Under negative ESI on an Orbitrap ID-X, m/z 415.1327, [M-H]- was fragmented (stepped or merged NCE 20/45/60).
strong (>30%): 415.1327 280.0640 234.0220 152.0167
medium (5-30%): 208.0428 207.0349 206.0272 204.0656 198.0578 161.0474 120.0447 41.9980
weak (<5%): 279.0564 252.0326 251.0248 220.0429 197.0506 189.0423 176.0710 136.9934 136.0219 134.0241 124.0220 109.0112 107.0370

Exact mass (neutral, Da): 416.1406. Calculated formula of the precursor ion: C21H23N2O5S-. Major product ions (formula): 280.0640 C13H14NO4S-; 234.0220 C11H8NO3S-; 152.0167 C7H6NOS-. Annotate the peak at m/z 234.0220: C11H8NO3S-. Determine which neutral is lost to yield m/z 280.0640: C8H9NO. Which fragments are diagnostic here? 41.9980 = cyanate. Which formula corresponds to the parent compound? C21H24N2O5S. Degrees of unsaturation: 11. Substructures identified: ester, amide, lactam, methoxy, benzene ring, thiophene. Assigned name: ethyl 5-ethyl-2-({[1-(4-methoxyphenyl)-5-oxopyrrolidin-3-yl]carbonyl}amino)thiophene-3-carboxylate. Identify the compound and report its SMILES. CCOC(=O)c1cc(CC)sc1NC(=O)C1CC(=O)N(c2ccc(OC)cc2)C1.
